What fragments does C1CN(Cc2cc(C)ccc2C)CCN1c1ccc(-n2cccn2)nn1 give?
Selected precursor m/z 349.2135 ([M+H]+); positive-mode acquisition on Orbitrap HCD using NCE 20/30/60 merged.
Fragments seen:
119.085 -- 100 [C9H11+]
349.214 -- 47 [C20H25N6+]
91.054 -- 10 [C7H7+]
229.120 -- 9 [C11H13N6+]
188.093 -- 8 [C9H10N5+]
117.070 -- 3 [C9H9+]
231.136 -- 2 [C11H15N6+]
